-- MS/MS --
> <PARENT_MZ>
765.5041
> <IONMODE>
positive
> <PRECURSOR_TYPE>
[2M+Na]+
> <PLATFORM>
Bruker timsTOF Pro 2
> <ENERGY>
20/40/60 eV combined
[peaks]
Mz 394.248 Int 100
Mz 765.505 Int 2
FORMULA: C22H33N3O2
